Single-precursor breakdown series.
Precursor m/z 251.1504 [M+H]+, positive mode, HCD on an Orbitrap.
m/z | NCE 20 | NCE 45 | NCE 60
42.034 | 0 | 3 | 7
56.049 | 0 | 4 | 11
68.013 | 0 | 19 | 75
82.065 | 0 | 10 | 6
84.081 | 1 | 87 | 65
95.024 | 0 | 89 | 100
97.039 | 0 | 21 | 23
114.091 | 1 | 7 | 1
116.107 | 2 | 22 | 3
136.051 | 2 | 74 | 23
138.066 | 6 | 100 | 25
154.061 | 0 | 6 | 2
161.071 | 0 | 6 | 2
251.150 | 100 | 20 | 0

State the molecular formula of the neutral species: C12H18N4O2. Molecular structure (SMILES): COC1CCCN(C(=O)c2cnc(C)nc2N)C1. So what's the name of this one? 5-(3-methoxypiperidine-1-carbonyl)-2-methylpyrimidin-4-amine.
